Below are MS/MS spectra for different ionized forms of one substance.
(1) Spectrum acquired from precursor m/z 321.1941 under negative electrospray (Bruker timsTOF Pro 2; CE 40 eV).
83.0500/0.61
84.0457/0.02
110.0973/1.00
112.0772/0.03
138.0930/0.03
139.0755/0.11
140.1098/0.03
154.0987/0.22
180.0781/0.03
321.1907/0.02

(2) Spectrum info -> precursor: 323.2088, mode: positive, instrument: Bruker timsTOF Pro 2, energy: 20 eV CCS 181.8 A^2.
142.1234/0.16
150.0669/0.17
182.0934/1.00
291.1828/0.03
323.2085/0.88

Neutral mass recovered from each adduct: 322.2014 from 321.1941 as [M-H]-; 322.2015 from 323.2088 as [M+H]+.
Formula	C16H26N4O3
Fragments	from the [M+H]+ precursor, 182.0934 C8H12N3O2+; 150.0669 C7H8N3O+; 142.1234 C8H16NO+
Name	N-[3-(2-methoxyethyl)-1-methyl-1H-pyrazol-5-yl]-6-oxa-9-azaspiro[3.6]decane-9-carboxamide
Smiles	COCCc1cc(NC(=O)N2CCOCC3(CCC3)C2)n(C)n1
